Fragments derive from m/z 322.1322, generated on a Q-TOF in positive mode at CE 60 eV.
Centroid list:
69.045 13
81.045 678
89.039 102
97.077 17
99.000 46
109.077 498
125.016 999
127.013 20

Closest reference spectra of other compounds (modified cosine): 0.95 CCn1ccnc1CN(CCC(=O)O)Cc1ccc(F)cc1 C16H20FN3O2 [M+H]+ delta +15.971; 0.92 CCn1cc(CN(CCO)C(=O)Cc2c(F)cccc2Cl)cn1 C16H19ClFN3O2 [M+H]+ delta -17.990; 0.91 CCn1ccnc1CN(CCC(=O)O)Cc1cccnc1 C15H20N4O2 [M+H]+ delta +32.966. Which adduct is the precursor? [M+H]+. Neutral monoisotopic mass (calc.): 321.1244. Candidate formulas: C9H19F4N5OS (+0.9 ppm), C16H20ClN3O2 (+1.6 ppm), C19H16FN3O (-8.8 ppm), C12H16ClN9 (+10.0 ppm); 45 CHNOPSFCl formulas within 10 ppm. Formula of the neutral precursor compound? C16H20ClN3O2. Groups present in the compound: carboxylic acid, tertiary amine, benzene ring, imidazole, aryl chloride. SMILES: CCn1ccnc1CN(CCC(=O)O)Cc1ccccc1Cl. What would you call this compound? 3-{[(2-chlorophenyl)methyl][(1-ethyl-1H-imidazol-2-yl)methyl]amino}propanoic acid.
